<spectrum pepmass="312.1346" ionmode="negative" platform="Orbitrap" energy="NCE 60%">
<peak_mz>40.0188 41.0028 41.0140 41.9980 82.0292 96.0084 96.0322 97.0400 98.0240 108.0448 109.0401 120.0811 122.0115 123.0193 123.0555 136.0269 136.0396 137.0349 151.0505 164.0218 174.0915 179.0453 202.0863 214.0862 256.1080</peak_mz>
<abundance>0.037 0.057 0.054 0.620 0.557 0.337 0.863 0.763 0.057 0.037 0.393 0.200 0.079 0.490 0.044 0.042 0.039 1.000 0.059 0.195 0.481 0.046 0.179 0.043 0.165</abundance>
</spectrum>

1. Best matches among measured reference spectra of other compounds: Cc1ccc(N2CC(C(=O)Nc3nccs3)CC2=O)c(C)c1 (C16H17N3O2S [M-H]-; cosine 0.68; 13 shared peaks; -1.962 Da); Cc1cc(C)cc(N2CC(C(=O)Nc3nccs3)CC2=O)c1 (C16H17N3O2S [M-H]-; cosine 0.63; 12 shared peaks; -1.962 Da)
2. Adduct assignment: [M-H]-
3. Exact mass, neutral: 313.1426
4. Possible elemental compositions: C12H20ClN7O (+0.3 ppm), C14H23ClF3NO (-0.5 ppm), C17H19N3O3 (-2.4 ppm), C9H21ClFN7O2 (-3.4 ppm); 17 CHNOPSFCl formulas within 5 ppm
5. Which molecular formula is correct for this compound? C17H19N3O3
6. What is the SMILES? CCc1ccc(N2CC(C(=O)Nc3cc(C)on3)CC2=O)cc1
